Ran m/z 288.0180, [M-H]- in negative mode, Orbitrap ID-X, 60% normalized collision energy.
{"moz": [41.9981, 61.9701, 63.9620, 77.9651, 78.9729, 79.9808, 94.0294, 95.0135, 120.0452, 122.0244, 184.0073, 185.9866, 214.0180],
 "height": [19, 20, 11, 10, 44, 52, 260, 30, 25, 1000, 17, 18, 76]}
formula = C10H11NO7S
fragments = 214.0180 C8H8NO4S-, 79.9808 H2NO2S-, 78.9729 HNO2S-
smiles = O=C(O)CONS(=O)(=O)c1ccc2c(c1)OCCO2
